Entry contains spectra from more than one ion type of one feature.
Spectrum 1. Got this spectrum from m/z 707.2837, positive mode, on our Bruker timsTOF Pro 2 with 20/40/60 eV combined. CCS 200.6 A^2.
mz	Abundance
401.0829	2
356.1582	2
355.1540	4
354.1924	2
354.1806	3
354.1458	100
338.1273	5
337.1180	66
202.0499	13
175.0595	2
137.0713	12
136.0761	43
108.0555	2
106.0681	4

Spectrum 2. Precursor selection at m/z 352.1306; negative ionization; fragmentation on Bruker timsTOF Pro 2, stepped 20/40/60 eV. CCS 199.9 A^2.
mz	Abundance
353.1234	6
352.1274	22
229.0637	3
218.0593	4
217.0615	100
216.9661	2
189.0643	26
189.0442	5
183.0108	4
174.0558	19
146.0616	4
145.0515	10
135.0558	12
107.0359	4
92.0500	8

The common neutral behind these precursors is 353.1382 from 707.2837 as [2M+H]+; 353.1379 from 352.1306 as [M-H]-.
- Formula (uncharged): C19H19N3O4
- Give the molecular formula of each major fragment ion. from the [2M+H]+ precursor, 354.1458 C19H20N3O4+, 337.1180 C19H17N2O4+, 202.0499 C11H8NO3+, 137.0713 C7H9N2O+, 136.0761 C8H10NO+
- Name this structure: N-(4-carbamoylphenyl)-1-(3-methoxyphenyl)-5-oxopyrrolidine-3-carboxamide
- Structure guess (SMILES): c1(NC(=O)C2CC(=O)N(c3cccc(OC)c3)C2)ccc(C(N)=O)cc1
